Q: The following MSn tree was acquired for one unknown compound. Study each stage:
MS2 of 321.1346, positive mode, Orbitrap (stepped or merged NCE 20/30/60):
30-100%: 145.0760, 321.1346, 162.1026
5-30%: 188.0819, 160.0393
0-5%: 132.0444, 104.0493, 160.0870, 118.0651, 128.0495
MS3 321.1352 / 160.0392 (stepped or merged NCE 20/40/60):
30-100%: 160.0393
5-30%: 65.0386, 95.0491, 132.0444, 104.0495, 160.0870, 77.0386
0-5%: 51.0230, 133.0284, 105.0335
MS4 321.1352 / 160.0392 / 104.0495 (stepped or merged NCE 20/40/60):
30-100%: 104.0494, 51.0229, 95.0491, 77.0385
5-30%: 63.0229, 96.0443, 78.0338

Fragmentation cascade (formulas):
C18H17N4O2+, minus C9H11N3 gives C9H6NO2+, minus C2O2 gives C7H6N+
Adduct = [M+H]+
Formula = C18H16N4O2
Smiles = Cn1c(CNC(=O)Cc2noc3ccccc23)nc2ccccc21
